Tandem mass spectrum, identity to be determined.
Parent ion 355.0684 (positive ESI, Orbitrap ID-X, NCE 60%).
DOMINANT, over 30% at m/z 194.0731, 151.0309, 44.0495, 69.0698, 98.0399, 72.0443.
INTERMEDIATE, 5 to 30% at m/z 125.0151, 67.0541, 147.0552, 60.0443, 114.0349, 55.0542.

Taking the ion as [M+H]+, the neutral mass is 355.0684 - 1.0073 = 354.0611 Da.
73 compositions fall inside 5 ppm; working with C16H16ClFN2O2S (+1.7 ppm; RDBE 9).
Sub-formulas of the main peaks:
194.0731 C11H13ClN+, loss of C5H4FNO2S
151.0309 C9H8Cl+, loss of C7H9FN2O2S
98.0399 C5H5FN+, loss of C11H12ClNO2S
69.0698 C5H9+, loss of C11H8ClFN2O2S
44.0495 C2H6N+, loss of C14H11ClFNO2S
Matched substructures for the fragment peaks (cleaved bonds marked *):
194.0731 *N1CCCC1Cc1ccccc1Cl
151.0309 *CC(*)Cc1ccccc1Cl
98.0399 *c1cncc(F)c1
Correct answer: O=S(=O)(c1cncc(F)c1)N1CCCC1Cc1ccccc1Cl with formula C16H16ClFN2O2S
